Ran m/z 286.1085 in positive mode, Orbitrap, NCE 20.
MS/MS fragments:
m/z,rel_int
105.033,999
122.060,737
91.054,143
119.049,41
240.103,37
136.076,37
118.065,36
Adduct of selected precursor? [M+H]+
Neutral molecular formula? C16H15NO4
So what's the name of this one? N-Benzoyl-(2R,3S)-3-phenylisoserine
Q: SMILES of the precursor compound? O=C(NC(c1ccccc1)C(O)C(=O)O)c1ccccc1
